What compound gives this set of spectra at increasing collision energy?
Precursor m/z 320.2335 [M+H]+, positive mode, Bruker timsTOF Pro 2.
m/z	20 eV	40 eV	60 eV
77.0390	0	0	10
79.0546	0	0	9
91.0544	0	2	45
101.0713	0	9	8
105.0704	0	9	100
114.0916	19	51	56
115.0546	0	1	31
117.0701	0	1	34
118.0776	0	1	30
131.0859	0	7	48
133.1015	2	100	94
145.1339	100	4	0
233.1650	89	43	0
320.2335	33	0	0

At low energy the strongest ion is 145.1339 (C7H17N2O+), but at high energy 105.0704 (C8H9+) outgrows it.
Main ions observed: 233.1650 C14H21N2O+; 145.1339 C7H17N2O+; 133.1015 C10H13+; 131.0859 C10H11+; 118.0776 C9H10+; 117.0701 C9H9+; 115.0546 C9H7+; 114.0916 C6H12NO+. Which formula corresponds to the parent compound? C18H29N3O2. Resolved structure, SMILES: Cc1cc(C)cc(CCNC(=O)N(C)CCN2CCOCC2)c1.
